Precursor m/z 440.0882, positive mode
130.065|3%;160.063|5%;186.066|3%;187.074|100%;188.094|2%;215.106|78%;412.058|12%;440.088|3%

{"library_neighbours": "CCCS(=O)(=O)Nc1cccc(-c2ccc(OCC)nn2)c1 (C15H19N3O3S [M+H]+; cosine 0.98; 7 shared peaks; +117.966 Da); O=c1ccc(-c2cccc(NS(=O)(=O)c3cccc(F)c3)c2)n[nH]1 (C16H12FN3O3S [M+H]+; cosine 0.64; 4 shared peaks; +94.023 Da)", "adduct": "[M+H]+", "neutral_mass": "439.0814", "formula": "C19H16F3N3O4S", "fragments": "412.058 C17H13F3N3O4S+; 186.066 C10H8N3O+", "smiles": "CCOc1ccc(-c2cccc(NS(=O)(=O)c3ccc(OC(F)(F)F)cc3)c2)nn1", "name": "N-[3-(6-ethoxypyridazin-3-yl)phenyl]-4-(trifluoromethoxy)benzene-1-sulfonamide", "instrument": "Orbitrap ID-X", "collision_energy": "NCE 45"}
